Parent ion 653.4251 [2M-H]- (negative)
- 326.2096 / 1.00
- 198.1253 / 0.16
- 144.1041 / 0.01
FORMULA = C16H29N3O4
PRECURSOR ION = C32H57N6O8-
SMILES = CN(C)C(=O)N1CCC(C(=O)NC(CC)(CC)CC(=O)O)CC1
INSTRUMENT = Bruker timsTOF Pro 2
COLLISION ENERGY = stepped 20/40/60 eV
CCS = 260.4
